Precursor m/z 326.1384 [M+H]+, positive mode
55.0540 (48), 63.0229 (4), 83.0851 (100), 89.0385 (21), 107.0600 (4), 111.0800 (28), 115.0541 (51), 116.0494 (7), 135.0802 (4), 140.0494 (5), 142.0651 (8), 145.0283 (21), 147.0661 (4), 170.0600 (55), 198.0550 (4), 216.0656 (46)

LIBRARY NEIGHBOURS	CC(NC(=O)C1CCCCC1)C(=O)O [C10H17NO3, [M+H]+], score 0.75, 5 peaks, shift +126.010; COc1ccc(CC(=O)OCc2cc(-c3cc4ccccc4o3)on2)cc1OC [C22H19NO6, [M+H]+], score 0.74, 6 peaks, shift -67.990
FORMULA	C19H19NO4
PRECURSOR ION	C19H20NO4+
SMILES	O=C(OCc1cc(-c2cc3ccccc3o2)on1)C1CCCCC1
INSTRUMENT	Orbitrap ID-X, MSn scans merged into one pseudo-MS2
COLLISION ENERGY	merged NCE 15/20/40/60
